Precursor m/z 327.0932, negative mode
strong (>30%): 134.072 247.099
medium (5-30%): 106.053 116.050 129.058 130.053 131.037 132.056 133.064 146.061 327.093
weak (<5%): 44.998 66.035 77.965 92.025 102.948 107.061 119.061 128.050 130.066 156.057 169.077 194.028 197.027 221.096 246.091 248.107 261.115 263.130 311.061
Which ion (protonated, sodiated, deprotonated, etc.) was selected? [M-H]-
State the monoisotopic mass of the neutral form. 328.0994
Formula: C16H16N4O2S
Fragmentation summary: 194.028 C9H8NO2S-, 134.072 C7H8N3-, 133.064 C7H7N3-, 132.056 C7H6N3-, 129.058 C9H7N-, 116.050 C8H6N-, 107.061 C6H7N2-, 106.053 C6H6N2-
Elucidated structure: n1cc(NS(=O)(=O)c2cccc3ccn(C)c23)cnc1C1CC1
Which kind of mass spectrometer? Orbitrap ID-X
Collision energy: 60% (normalized)
